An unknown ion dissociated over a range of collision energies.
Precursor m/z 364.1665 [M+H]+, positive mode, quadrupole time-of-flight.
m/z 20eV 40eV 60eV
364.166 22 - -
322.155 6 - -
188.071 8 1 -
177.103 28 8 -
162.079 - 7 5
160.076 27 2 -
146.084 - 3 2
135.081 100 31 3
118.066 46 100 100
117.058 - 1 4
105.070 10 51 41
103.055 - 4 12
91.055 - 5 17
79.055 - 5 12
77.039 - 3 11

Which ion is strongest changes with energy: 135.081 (C9H11O+) at the low end, 118.066 (C8H8N+) at the high end.
Question: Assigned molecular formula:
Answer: C21H21N3O3
Question: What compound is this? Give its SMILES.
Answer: COc1ccc(C)cc1Cc1noc(C2Cc3ccccc3N2C(C)=O)n1
